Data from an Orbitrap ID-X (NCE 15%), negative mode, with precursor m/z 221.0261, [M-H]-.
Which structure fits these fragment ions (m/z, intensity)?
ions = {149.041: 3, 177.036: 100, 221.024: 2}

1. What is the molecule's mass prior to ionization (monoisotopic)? 222.0328
2. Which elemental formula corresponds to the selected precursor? C11H6FO4-
3. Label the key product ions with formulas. 177.036 C10H6FO2-; 149.041 C9H6FO-
4. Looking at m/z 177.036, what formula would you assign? C10H6FO2-
5. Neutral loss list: CO2 (carbon dioxide) to 177.036
6. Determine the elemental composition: C11H7FO4
7. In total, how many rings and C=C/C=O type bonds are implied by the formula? 8
8. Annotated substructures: carboxylic acid; benzene ring; aryl fluoride
9. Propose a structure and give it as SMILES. O=C(O)c1c(C)c2ccc(F)cc2oc1=O
